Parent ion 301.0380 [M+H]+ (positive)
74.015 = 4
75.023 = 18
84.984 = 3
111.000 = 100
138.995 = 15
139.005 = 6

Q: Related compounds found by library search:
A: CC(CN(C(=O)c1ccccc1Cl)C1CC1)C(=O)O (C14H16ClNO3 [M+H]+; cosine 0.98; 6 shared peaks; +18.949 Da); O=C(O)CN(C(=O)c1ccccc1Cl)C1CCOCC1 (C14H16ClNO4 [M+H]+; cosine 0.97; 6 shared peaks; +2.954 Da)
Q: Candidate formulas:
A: C15H9ClN2O3 (+1.8 ppm), C13H11ClF2N2S (+2.6 ppm), C13H13FO3S2 (+5.7 ppm), C7H14Cl2N6OS (-6.5 ppm), C9H9F4N2O3P (+6.8 ppm); 71 CHNOPSFCl formulas within 10 ppm
Q: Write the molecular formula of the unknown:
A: C15H9ClN2O3
Q: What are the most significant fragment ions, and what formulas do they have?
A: 111.000 C6H4Cl+; 75.023 C6H3+; 74.015 C6H2+
Q: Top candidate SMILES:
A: O=C(O)c1ccccc1-c1nnc(-c2cccc(Cl)c2)o1
Q: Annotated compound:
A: 2-[5-(3-chlorophenyl)-1,3,4-oxadiazol-2-yl]benzoic acid
Q: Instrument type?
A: Bruker timsTOF Pro 2
Q: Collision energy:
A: 60 eV
Q: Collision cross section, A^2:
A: 162.9
